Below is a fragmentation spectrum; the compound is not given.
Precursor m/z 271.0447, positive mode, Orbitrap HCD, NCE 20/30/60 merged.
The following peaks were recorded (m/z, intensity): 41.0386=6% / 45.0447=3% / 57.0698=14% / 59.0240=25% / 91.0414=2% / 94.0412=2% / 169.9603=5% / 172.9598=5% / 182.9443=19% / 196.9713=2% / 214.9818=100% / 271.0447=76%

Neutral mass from [M+H]+: 271.0447 - 1.0073 = 270.0374 Da.
Elemental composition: C11H15BrN2O, +2.4 ppm, RDBE 5.
Main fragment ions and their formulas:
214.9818 C7H8BrN2O+, loss of butene (C4H8)
182.9443 C7H4BrO+, loss of C4H12N2
169.9603 C6H5BrN+, loss of C5H11NO
59.0240 CH3N2O+, loss of C10H13Br
57.0698 C4H9+, loss of C7H7BrN2O; butyl cation
45.0447 CH5N2+, loss of C10H11BrO
41.0386 C3H5+, loss of C8H11BrN2O
Pieces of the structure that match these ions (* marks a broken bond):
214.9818 *NNC(=O)c1ccc(Br)cc1
182.9443 *C(=O)c1ccc(Br)cc1
59.0240 *NNC(*)=O
57.0698 *CCCC
What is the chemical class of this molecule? Benzenoids > Benzene and substituted derivatives > Benzoic acids and derivatives
In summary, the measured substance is CCCCNNC(=O)c1ccc(Br)cc1, of composition C11H15BrN2O.
